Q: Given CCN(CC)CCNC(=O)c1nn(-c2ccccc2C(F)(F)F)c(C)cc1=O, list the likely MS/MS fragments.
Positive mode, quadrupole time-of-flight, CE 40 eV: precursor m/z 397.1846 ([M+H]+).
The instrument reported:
#M/Z;Rel. Int.
100.1124;19
253.0586;23
280.0695;42
281.0604;15
324.0957;100
Ion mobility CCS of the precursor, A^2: 190.1
